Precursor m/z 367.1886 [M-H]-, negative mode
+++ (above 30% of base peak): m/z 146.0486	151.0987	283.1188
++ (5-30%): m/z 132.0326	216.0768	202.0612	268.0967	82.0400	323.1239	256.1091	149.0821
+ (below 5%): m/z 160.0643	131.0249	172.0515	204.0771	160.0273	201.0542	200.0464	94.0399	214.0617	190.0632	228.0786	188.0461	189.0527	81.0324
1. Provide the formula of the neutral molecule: C19H24N6O2
2. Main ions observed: 323.1239 C16H15N6O2-, 256.1091 C14H14N3O2-, 216.0768 C11H10N3O2-, 202.0612 C10H8N3O2-, 151.0987 C7H11N4-, 149.0821 C7H9N4-, 131.0249 C7H3N2O-, 82.0400 C3H4N3-
3. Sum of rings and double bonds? 11
4. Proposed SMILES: CC(C)n1cnnc1C1CCCN(C(=O)c2ccc3[nH]c(=O)n(C)c3c2)C1
5. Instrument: Bruker timsTOF Pro 2
6. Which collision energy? 60 eV
7. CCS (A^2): 198.9
